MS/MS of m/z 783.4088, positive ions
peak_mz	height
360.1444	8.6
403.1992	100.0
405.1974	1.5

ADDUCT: [2M+Na]+
FORMULA: C23H28N2O3
RDBE: 11
INSTRUMENT: Bruker timsTOF Pro 2
COLLISION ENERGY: 40 eV
CCS: 273.2
